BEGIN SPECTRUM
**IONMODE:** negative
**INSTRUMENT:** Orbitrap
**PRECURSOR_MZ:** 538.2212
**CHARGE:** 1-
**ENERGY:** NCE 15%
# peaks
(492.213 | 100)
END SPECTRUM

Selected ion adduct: [M+HCOO]-. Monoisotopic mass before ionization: 493.2226. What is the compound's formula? C28H27N7O2. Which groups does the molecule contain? amide; tertiary amine; aniline nitrogen; benzene ring; pyridine; pyrimidine. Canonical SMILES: CN(C)CC=CC(=O)Nc1cccc(C(=O)Nc2ccc(Nc3nccc(-c4cccnc4)n3)cc2)c1. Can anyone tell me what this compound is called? JNK-IN-7.
